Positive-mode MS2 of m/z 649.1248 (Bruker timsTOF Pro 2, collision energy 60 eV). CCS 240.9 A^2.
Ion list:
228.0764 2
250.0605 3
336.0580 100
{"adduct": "[2M+Na]+", "formula": "C13H10F3N3O3", "smiles": "Cn1ccnc(NC(=O)c2ccccc2OC(F)(F)F)c1=O"}
